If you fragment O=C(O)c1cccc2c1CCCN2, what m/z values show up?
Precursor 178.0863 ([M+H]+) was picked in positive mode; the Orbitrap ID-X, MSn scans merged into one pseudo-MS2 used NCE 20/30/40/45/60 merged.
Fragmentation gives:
51.023 (18), 77.038 (12) <C6H5+>, 94.065 (63) <C6H8N+>, 95.049 (34) <C6H7O+>, 122.060 (11) <C7H8NO+>, 150.055 (100) <C8H8NO2+>, 160.076 (11) <C10H10NO+>, 178.086 (83) <C10H12NO2+>
